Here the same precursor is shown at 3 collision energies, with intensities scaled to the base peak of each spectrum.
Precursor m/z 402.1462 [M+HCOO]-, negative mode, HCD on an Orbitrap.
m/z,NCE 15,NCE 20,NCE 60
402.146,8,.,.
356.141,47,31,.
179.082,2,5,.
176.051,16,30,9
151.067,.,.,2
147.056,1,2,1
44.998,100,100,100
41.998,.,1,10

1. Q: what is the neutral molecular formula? C19H20FN3O3
2. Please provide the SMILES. COc1ccccc1CNC(=O)NC1CC(=O)N(c2cccc(F)c2)C1
